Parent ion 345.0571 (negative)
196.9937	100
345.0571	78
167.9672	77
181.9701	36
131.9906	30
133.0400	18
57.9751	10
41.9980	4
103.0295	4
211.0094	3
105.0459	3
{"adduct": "[M-H]-", "formula": "C16H15ClN4OS", "precursor_ion": "C16H14ClN4OS-", "smiles": "CN(CC(=O)NCc1ccncc1)c1nc2c(Cl)cccc2s1", "instrument": "Orbitrap ID-X", "collision_energy": "merged NCE 20/30/60"}
